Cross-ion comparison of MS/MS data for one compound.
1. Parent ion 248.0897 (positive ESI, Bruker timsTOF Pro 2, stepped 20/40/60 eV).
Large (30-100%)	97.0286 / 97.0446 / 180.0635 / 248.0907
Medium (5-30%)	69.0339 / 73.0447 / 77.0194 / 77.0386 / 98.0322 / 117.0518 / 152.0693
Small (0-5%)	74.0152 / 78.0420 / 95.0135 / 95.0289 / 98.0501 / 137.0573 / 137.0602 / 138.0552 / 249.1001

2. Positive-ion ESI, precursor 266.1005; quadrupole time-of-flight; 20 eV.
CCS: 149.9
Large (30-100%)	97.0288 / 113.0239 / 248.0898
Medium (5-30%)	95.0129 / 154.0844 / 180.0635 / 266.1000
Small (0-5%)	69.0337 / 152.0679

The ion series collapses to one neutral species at 265.0930 from 248.0897 as [M+H-H2O]+; 265.0932 from 266.1005 as [M+H]+.
Q: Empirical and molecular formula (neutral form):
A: C11H14F3NO3
Q: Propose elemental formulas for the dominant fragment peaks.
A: from the [M+H-H2O]+ precursor, 180.0635 C7H9F3NO+, 117.0518 C6H7F2+, 97.0446 C6H6F+, 97.0286 C5H5O2+, 77.0194 C3H3F2+
Q: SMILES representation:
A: O=C(O)C1(C(=O)N2CCCC(C(F)(F)F)C2)CC1
